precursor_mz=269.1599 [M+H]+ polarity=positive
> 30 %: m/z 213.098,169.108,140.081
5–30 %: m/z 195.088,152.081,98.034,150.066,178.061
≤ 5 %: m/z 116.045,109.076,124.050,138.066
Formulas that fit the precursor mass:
C11H24O7 (+1.6 ppm), C10H22F2N4S (-2.6 ppm), C12H23ClF2N2 (+3.1 ppm), C12H20N4O3 (-3.4 ppm); 5 CHNOPSFCl formulas within 5 ppm
Molecular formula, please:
C12H20N4O3
Can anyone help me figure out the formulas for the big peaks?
213.098 C8H13N4O3+, 169.108 C7H13N4O+, 140.081 C6H10N3O+
RDBE:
5
Putative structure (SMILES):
CC(C)(C)OC(=O)N1CCCC(c2n[nH]c(=O)[nH]2)C1
Which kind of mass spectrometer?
Orbitrap ID-X
Collision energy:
merged NCE 15/20/60
